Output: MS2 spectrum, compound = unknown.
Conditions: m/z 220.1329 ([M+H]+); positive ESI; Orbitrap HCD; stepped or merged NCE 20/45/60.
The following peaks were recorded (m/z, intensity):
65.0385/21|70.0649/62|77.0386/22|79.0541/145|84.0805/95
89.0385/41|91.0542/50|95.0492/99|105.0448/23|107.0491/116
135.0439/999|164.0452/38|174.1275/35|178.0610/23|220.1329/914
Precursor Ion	C13H18NO2+
Formula	C13H17NO2
Groups	carboxylic acid; tertiary amine; benzene ring; piperidine
Smiles	O=C(O)c1cccc(CN2CCCCC2)c1
